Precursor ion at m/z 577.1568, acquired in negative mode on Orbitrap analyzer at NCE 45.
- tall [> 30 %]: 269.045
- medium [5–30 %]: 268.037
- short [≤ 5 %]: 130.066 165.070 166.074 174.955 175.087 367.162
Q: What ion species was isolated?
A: [M-H]-
Q: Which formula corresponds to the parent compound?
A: C27H30O14
Q: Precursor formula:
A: C27H29O14-
Q: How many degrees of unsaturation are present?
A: 13
Q: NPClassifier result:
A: Shikimates and Phenylpropanoids > Flavonoids
Q: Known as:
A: Rhoifolin
Q: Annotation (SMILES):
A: CC1OC(OC2C(Oc3cc(O)c4c(=O)cc(-c5ccc(O)cc5)oc4c3)OC(CO)C(O)C2O)C(O)C(O)C1O
Q: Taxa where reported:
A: Vicia faba, Citrus maxima, Trachelospermum jasminoides, among others
